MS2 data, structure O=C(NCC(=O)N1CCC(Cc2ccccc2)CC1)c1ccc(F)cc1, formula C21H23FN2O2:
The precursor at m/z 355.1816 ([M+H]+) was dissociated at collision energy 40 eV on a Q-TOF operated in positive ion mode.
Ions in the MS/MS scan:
big peaks [> 30 %]: m/z 123.024 [C7H4FO+] 176.144
mid-size peaks [5–30 %]: m/z 91.054 [C7H7+] 95.029 [C6H4F+] 117.070 [C9H9+]
small peaks [≤ 5 %]: m/z 131.086 [C10H11+] 152.051 [C8H7FNO+] 174.128 188.144
